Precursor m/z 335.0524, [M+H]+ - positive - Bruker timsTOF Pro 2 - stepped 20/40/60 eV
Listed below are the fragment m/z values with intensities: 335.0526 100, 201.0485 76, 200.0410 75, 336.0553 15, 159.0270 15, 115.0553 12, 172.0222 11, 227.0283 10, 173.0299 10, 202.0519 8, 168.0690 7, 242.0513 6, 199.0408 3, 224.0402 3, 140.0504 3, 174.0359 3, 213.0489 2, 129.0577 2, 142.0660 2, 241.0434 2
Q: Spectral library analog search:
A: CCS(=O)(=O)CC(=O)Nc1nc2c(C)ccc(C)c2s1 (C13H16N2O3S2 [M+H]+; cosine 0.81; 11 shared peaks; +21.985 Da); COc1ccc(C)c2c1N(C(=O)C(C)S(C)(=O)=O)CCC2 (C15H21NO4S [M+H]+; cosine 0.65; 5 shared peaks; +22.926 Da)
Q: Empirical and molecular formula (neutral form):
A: C15H14N2O3S2
Q: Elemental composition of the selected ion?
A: C15H15N2O3S2+
Q: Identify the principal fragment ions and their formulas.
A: 242.0513 C13H10N2OS+, 227.0283 C12H7N2OS+, 201.0485 C11H9N2S+
Q: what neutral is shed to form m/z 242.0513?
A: C2H5O2S
Q: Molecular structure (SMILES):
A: CCS(=O)(=O)CC(=O)Nc1nc2c(ccc3ccccc32)s1
